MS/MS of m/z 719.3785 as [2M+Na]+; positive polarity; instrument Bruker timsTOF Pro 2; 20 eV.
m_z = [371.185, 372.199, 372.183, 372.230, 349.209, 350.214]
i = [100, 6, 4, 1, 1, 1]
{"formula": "C21H24N4O", "fragments": "371.185 C21H24N4NaO+", "rdbe": "12"}
